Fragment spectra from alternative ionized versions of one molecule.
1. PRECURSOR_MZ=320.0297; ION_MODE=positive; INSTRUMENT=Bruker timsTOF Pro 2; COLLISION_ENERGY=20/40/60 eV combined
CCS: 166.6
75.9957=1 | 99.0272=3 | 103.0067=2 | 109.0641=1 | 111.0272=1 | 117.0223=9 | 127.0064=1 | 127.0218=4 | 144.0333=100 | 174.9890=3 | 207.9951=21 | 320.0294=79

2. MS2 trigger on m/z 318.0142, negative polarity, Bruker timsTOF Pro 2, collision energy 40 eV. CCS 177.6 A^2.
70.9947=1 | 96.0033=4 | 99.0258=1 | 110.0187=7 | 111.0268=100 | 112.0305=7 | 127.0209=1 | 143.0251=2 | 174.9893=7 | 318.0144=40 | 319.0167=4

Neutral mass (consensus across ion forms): 319.0224 from 320.0297 as [M+H]+; 319.0215 from 318.0142 as [M-H]-
Q: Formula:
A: C11H14ClN3O2S2
Q: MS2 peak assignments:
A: from the [M-H]- precursor, 174.9893 C6H7O2S2-; 111.0268 C6H7S-; 110.0187 C6H6S-; 96.0033 C5H4S-
Q: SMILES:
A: Cc1cc(S(=O)(=O)Nc2c(Cl)c(C)nn2C)sc1C
Q: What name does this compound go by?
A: N-(4-chloro-1,3-dimethyl-1H-pyrazol-5-yl)-4,5-dimethylthiophene-2-sulfonamide
